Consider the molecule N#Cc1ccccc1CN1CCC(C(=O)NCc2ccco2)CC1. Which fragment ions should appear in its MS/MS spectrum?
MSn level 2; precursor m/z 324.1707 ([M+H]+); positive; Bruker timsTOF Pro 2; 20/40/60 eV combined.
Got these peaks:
81.0338/51.9
82.0655/9.4
89.0390/8.8
116.0499/73.7
199.1235/17.0
227.1187/100.0
242.1292/7.0
324.1713/74.0
Collision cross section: 178.3
